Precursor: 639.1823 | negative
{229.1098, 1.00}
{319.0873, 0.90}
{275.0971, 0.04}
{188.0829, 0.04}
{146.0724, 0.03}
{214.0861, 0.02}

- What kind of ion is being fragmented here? [2M-H]-
- Which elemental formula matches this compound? C14H16N4O3S
- Annotated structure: Cc1nn(C)c2ncc(C(=O)NC3(C(=O)O)CCSC3)cc12
- Which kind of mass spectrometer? Bruker timsTOF Pro 2
- Collision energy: stepped 20/40/60 eV
- CCS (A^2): 243.2
